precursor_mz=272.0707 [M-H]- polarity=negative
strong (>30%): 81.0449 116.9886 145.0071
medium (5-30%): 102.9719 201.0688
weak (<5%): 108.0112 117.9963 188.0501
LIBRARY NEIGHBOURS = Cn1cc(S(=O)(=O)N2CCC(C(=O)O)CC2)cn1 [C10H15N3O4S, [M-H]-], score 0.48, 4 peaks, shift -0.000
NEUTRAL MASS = 273.0783
FORMULA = C10H15N3O4S
FRAGMENTS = 188.0501 C6H10N3O2S-; 145.0071 C4H5N2O2S-; 117.9963 C3H4NO2S-; 116.9886 C3H3NO2S-; 81.0449 C4H5N2-
RDBE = 5
SMILES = CCN(C1(C(=O)O)CC1)S(=O)(=O)c1cnn(C)c1
NAME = 1-(N-ethyl-1-methyl-1H-pyrazole-4-sulfonamido)cyclopropane-1-carboxylic acid
INSTRUMENT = Bruker timsTOF Pro 2
COLLISION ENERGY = 40 eV
CCS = 176.8
